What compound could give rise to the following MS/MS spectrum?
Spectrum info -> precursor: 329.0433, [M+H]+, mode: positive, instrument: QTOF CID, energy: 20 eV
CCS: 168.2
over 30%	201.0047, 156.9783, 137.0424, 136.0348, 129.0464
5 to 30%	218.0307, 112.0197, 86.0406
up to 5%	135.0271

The [M+H]+ assignment implies a neutral mass of 329.0433 - 1.0073 = 328.0360 Da.
Elemental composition C13H13FN2O3S2 (+2.6 ppm, RDBE 8), picked from 113 formulas within 10 ppm.
Product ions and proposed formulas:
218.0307 C8H12NO2S2+, loss of C5H2FNO
137.0424 C8H9S+, loss of C5H5FN2O3S
129.0464 C5H6FN2O+, loss of C8H8O2S2
112.0197 C5H3FNO+, loss of C8H11NO2S2
86.0406 C4H5FN+, loss of C9H9NO3S2
Substructure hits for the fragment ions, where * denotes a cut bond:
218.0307 *NC1CC(C)S(=O)(=O)c2sccc21
129.0464 *NC(=O)c1cc(F)c[nH]1
112.0197 *C(=O)c1cc(F)c[nH]1
86.0406 *c1cc(F)c[nH]1
ID: CC1CC(NC(=O)c2cc(F)c[nH]2)c2ccsc2S1(=O)=O  FORMULA: C13H13FN2O3S2
